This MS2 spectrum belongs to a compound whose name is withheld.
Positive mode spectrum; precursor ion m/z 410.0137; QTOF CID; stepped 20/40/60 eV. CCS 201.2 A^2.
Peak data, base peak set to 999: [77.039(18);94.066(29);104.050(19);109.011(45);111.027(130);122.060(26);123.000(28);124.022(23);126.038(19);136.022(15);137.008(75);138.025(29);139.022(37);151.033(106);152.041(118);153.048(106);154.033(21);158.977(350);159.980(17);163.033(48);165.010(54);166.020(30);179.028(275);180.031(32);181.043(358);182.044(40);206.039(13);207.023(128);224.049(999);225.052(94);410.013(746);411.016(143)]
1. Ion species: [M+H]+
2. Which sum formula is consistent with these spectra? C17H13Cl2N3O3S
3. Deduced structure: Cc1oc(C(N)=O)cc1-c1csc(NC(=O)Cc2ccc(Cl)c(Cl)c2)n1
